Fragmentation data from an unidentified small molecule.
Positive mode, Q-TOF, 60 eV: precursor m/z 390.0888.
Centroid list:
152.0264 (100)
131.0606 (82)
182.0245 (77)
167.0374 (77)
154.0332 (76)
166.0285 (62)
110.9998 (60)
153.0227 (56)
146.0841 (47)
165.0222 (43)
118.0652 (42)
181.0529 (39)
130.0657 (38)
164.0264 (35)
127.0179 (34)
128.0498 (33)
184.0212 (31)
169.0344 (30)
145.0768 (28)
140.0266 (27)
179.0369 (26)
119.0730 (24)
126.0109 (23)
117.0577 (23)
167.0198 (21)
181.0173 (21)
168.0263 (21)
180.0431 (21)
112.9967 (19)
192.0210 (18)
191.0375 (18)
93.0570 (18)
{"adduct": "[M+H]+", "formula": "C18H17Cl2N5O", "name": "N-[3-chloro-2-(dimethylamino)phenyl]-1-(2-chlorophenyl)-5-methyl-1H-1,2,3-triazole-4-carboxamide", "smiles": "Cc1c(C(=O)Nc2cccc(Cl)c2N(C)C)nnn1-c1ccccc1Cl"}
